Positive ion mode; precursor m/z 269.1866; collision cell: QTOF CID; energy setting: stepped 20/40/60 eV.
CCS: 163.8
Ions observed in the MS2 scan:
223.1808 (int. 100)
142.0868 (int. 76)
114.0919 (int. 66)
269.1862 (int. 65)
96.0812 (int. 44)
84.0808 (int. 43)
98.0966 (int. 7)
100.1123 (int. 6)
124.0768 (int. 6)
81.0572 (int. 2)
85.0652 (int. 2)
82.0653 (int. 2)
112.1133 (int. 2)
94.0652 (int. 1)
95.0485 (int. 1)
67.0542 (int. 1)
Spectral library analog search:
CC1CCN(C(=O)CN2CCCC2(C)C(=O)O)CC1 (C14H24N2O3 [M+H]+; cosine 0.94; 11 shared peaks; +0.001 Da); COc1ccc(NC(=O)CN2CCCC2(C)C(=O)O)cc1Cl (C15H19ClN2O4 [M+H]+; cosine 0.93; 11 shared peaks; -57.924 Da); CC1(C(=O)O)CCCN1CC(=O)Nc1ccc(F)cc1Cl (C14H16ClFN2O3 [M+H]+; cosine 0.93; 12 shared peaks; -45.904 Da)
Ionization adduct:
[M+H]+
What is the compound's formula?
C14H24N2O3
Neutral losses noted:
CH2O2 (formic acid (or H2O + CO)) to 223.1808
Compute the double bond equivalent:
4
Exam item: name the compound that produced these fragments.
1-[2-(azepan-1-yl)-2-oxoethyl]-2-methylpyrrolidine-2-carboxylic acid
Q: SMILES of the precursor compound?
CC1(C(=O)O)CCCN1CC(=O)N1CCCCCC1
